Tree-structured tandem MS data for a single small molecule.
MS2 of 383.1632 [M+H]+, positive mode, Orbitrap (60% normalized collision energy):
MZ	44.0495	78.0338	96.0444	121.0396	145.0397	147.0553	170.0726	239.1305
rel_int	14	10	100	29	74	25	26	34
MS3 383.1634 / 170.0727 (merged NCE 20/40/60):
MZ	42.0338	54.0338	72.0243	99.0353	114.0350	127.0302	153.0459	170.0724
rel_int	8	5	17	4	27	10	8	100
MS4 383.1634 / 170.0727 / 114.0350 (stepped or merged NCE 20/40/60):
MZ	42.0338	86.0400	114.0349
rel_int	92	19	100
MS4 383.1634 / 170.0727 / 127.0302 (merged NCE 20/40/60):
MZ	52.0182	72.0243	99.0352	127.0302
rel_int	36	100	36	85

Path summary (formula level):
C19H20FN6O2+, minus C12H11N3O gives C7H9FN3O+, minus C2H4N2 gives C5H5FNO+
C19H20FN6O2+, minus C12H11N3O gives C7H9FN3O+, minus C2H5N gives C5H4FN2O+
What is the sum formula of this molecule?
C19H19FN6O2
Annotated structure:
Cc1nc(N2CC3CN(c4cc(=O)n5ccccc5n4)CC3C2)[nH]c(=O)c1F
